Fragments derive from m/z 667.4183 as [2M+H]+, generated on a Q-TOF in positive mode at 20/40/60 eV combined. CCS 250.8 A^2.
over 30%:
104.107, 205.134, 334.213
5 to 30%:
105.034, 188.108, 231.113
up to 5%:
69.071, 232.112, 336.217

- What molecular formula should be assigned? C18H27N3O3
- Which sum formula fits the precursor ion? C36H55N6O6+
- Anyone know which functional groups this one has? amide; alcohol; urea; benzene ring; piperidine
- Suggested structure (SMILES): CC(C)C(CO)NC(=O)NC1CCN(C(=O)c2ccccc2)CC1
